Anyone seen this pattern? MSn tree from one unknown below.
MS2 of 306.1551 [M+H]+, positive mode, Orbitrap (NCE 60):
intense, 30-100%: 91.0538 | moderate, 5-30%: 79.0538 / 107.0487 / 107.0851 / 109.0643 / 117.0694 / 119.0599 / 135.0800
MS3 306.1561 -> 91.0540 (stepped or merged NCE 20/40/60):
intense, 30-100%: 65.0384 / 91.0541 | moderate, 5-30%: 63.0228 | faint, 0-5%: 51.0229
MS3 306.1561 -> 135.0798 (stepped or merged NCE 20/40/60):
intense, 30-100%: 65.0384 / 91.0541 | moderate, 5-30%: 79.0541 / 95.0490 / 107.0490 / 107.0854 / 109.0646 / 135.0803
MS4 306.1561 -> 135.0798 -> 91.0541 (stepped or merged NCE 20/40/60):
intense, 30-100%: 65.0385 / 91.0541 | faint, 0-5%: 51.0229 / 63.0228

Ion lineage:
C14H20N5O3+ -(C7H13N5O3)-> C7H7+
C14H20N5O3+ -(C5H9N5O2)-> C9H11O+ -(C2H4O)-> C7H7+
FORMULA: C14H19N5O3
SMILES: CCOc1ccccc1CNCCNC(=O)c1nonc1N
